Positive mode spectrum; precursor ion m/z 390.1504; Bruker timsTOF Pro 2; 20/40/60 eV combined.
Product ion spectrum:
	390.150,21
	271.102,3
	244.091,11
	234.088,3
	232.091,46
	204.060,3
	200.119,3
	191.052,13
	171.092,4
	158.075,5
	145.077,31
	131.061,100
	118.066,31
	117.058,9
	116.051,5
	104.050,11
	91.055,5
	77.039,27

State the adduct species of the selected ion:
[M+H]+
Q: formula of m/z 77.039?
C6H5+
Precursor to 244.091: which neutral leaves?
C7H6N4
Which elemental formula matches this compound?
C20H19N7S
Rings/DBs:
15
Can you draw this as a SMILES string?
c1(-n2nnnc2CSc2nnc(-c3ccccc3C)n2CC=C)ccccc1
